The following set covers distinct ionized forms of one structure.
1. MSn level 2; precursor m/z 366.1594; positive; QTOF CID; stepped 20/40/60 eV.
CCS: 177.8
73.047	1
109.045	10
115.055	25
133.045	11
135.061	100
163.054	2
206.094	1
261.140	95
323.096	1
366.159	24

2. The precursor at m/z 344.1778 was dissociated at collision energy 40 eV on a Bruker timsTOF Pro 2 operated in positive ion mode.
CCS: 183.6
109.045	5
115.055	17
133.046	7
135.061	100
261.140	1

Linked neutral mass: 343.1702 from 366.1594 as [M+Na]+; 343.1705 from 344.1778 as [M+H]+
FORMULA	C19H22FN3O2
FRAGMENTS	from the [M+H]+ precursor, 135.061 C9H8F+; 133.046 C9H6F+; 115.055 C9H7+; 109.045 C7H6F+
SMILES	n1oc(C)cc1CN1CCN(C(=O)C2(c3ccc(F)cc3)CC2)CC1
